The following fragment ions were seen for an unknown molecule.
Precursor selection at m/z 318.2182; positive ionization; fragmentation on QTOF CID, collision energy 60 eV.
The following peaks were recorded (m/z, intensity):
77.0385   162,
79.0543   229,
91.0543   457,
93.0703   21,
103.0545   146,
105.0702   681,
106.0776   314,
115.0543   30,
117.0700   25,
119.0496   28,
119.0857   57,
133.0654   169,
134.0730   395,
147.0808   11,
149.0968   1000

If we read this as [M+H]+, the neutral should be 318.2182 - 1.0073 = 317.2109 Da.
10 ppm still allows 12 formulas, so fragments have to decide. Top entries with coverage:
C11H27N9S -0.3 ppm, 52%
C18H27N3O2 +1.9 ppm, 100%
C13H28ClN7 +4.6 ppm, 58%
C11H24FN9O +6.7 ppm, 89%
C13H25F2N7 -9.5 ppm, 52%
Preferred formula C18H27N3O2 -- +1.9 ppm, RDBE 7, strongest fragment support.
Taking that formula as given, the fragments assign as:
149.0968 C10H13O+, loss of C8H15N3O
134.0730 C7H8N3+, loss of C11H20O2
133.0654 C9H9O+, loss of C9H19N3O
106.0776 C8H10+, loss of C10H18N3O2
105.0702 C8H9+, loss of C10H19N3O2
103.0545 C8H7+, loss of C10H21N3O2
91.0543 C7H7+, loss of C11H21N3O2; benzyl/tropylium
79.0543 C6H7+, loss of C12H21N3O2
77.0385 C6H5+, loss of C12H23N3O2; phenyl
Matched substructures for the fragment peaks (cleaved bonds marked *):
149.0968 *Cc1cc(C)c(OC)c(C)c1
133.0654 *c1cc(C)c(OC)c(C)c1
106.0776 *c1cc(C)c(*)c(C)c1
105.0702 *c1cc(C)c(*)c(C)c1
The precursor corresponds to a C18H27N3O2 species with structure COc1c(C)cc(CN2CCCC(N3CCNC3=O)C2)cc1C.
